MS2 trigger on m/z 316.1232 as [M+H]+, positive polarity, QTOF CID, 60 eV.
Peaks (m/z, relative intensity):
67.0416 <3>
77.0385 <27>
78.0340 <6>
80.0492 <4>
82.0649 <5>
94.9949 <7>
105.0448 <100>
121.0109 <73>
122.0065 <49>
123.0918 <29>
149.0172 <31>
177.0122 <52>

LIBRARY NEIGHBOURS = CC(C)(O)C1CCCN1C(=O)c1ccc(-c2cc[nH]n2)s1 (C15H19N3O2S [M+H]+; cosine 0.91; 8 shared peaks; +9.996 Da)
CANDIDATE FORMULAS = C9H16F3N5O4 (+1.5 ppm), C15H17N5OS (+1.7 ppm), C14H22ClN3OS (-4.1 ppm), C9H20Cl2FN7 (+5.7 ppm), C12H21N5OS2 (-9.0 ppm); 43 CHNOPSFCl formulas within 10 ppm
FORMULA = C15H17N5OS
FRAGMENTS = 177.0122 C8H5N2OS+; 149.0172 C7H5N2S+; 123.0918 C7H11N2+; 122.0065 C6H4NS+; 105.0448 C6H5N2+
SMILES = Cc1n[nH]c(C)c1CCNC(=O)c1ccc(-c2cc[nH]n2)s1
NAME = N-[2-(3,5-dimethyl-1H-pyrazol-4-yl)ethyl]-5-(1H-pyrazol-3-yl)thiophene-2-carboxamide
